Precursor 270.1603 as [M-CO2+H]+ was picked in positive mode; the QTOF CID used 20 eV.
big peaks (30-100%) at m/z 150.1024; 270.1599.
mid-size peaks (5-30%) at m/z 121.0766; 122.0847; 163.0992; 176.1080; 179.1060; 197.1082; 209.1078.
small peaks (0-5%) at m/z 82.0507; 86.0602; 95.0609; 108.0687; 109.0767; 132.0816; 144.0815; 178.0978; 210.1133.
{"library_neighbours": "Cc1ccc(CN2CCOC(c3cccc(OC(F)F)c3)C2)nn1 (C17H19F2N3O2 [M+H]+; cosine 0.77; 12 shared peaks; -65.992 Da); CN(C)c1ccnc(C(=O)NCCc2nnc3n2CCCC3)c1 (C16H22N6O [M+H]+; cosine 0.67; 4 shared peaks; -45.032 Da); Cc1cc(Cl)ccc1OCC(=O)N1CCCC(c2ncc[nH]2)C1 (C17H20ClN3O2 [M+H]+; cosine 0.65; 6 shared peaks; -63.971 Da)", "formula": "C17H19N3O3", "smiles": "CN(C)c1ccc(C(=O)NC(Cc2ccccc2)C(=O)O)cn1"}
